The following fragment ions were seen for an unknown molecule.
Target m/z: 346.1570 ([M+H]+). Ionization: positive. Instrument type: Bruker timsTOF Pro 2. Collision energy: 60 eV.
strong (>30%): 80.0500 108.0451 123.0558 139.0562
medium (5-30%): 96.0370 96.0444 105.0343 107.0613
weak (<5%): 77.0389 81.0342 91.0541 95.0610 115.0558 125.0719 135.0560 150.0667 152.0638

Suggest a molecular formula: C18H20FN3O3. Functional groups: amide, methoxy, benzene ring, pyrimidine, aryl fluoride. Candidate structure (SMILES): COc1ccc(CC(C)C(=O)N2CCc3nc[nH]c(=O)c3C2)cc1F.
